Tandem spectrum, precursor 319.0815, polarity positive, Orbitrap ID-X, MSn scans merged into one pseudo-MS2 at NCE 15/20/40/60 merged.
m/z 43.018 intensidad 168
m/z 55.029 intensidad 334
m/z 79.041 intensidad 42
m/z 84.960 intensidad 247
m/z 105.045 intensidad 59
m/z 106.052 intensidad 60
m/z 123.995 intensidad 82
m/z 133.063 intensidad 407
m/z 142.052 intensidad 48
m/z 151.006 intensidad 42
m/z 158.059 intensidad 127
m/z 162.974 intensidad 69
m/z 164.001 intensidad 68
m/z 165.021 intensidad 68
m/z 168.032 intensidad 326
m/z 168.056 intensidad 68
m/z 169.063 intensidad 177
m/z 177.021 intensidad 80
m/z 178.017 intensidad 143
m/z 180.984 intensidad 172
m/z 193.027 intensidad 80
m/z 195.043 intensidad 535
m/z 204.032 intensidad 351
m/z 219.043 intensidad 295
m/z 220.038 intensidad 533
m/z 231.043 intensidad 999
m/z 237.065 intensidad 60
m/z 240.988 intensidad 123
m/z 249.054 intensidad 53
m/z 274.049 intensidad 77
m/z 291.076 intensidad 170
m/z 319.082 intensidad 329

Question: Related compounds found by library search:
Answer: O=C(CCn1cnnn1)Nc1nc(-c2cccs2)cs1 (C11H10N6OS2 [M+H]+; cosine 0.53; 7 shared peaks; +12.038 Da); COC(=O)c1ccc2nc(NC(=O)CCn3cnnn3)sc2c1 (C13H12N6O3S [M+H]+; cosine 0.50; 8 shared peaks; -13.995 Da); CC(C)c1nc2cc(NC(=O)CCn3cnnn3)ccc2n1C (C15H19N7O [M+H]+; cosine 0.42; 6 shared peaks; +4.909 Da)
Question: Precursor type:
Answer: [M+H]+
Question: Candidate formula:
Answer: C12H11ClN8O
Question: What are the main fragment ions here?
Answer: 231.043 C11H8ClN4+; 220.038 C9H7ClN5+; 195.043 C8H8ClN4+
Question: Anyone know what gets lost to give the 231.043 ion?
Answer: CH4N4O
Question: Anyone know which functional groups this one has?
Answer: amide; benzene ring; aryl chloride
Question: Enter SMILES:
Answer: O=C(CCn1cnnn1)Nc1cc(Cl)ccc1-n1cncn1
